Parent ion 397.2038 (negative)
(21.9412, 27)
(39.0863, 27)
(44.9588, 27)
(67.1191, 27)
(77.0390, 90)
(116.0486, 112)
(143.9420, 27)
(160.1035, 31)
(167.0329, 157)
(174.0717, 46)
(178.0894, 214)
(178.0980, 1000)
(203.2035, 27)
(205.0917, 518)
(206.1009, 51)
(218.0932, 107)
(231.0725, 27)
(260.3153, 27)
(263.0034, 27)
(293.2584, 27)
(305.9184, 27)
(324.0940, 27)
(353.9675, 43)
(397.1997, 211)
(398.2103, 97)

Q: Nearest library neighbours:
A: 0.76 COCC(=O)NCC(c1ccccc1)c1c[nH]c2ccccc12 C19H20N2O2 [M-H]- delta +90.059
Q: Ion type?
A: [M-H]-
Q: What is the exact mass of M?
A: 398.2107
Q: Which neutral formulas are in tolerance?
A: C25H26N4O (+1.0 ppm), C24H31ClN2O (-3.6 ppm), C18H23FN10 (+4.9 ppm), C17H33ClF2N4S (+7.1 ppm); 69 CHNOPSFCl formulas within 10 ppm
Q: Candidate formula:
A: C25H26N4O
Q: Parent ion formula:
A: C25H25N4O-
Q: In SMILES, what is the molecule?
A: Cn1ncc2c1CC(C(=O)NCC(c1ccccc1)c1c[nH]c3ccccc13)CC2
Q: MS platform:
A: Bruker timsTOF Pro 2
Q: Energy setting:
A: 40 eV
Q: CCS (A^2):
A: 209.8
